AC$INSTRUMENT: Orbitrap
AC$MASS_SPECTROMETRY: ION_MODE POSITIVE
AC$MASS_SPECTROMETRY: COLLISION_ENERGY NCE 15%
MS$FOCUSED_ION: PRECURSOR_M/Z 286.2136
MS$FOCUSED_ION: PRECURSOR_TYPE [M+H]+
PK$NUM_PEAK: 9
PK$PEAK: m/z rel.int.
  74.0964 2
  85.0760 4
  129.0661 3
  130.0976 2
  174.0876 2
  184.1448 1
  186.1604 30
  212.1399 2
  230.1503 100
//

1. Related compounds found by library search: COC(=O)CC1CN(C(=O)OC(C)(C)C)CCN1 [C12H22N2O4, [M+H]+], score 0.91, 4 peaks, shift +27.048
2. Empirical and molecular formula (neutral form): C14H27N3O3
3. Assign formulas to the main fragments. 230.1503 C10H20N3O3+, 186.1604 C9H20N3O+, 85.0760 C4H9N2+
4. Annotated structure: CC(C)(C)NC(=O)C1CN(C(=O)OC(C)(C)C)CCN1
